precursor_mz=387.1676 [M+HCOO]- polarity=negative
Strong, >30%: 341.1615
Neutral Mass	342.1692
Formula	C18H22N4O3
Fragments	341.1615 C18H21N4O3-
Instrument	Orbitrap ID-X
Collision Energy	NCE 15
